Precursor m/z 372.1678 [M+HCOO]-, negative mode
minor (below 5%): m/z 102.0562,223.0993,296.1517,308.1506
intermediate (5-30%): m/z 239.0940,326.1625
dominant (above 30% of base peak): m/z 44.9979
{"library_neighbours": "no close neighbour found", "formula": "C17H21N5O2", "fragments": "326.1625 C17H20N5O2-", "neutral_losses": "CH2O2 (formic acid from the adduct) to 326.1625", "smiles": "Cc1cccc(-c2nc3nc(C)cc(N(CCO)CCO)n3n2)c1", "name": "2-[(2-HYDROXYETHYL)[5-METHYL-2-(3-METHYLPHENYL)-[1,2,4]TRIAZOLO[1,5-A]PYRIMIDIN-7-YL]AMINO]ETHAN-1-OL", "instrument": "Orbitrap ID-X", "collision_energy": "NCE 20"}
